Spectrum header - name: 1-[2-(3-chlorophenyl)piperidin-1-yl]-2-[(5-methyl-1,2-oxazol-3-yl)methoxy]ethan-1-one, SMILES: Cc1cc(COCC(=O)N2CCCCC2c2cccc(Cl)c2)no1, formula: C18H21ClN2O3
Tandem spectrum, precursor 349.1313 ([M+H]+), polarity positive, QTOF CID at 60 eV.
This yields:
96.0448 100
115.0547 10
116.0621 9
125.0159 19
126.0556 4
127.0554 3
128.0623 8
129.0700 10
141.0704 3
182.0975 3
183.1045 5
CCS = 183.1
